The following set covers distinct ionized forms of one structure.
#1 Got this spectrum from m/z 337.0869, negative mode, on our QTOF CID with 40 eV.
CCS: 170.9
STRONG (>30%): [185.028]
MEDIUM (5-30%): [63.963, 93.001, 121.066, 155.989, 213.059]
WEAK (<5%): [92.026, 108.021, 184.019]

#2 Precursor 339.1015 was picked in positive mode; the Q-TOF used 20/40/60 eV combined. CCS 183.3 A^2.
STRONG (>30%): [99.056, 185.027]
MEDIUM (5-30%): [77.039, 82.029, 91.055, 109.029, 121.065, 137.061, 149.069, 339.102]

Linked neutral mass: 338.0942 from 337.0869 as [M-H]-, 338.0942 from 339.1015 as [M+H]+
- What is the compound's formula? C15H18N2O5S
- Identify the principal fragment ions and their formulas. from the [M+H]+ precursor, 185.027 C8H9O3S+; 121.065 C8H9O+; 99.056 C4H7N2O+; 82.029 C4H4NO+; 77.039 C6H5+
- Which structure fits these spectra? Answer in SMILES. CCOc1ccc(S(=O)(=O)C(C)C(=O)Nc2cc(C)no2)cc1
